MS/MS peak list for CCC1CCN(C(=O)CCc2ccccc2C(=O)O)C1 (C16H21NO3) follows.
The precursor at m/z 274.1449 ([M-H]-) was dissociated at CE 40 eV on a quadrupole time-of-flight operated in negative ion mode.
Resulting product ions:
174.0899 3%, 131.0504 90%, 103.0544 100%,
77.0385 7%
